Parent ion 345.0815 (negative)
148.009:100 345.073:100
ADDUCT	[M-H]-
NEUTRAL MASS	346.0888
FORMULA	C19H14N4OS
RDBE	15
SMILES	c1ccc(Cc2nnc3n2N=C(c2cc4ccccc4o2)CS3)cc1
INSTRUMENT	Orbitrap ID-X
COLLISION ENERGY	NCE 20/45/60 merged
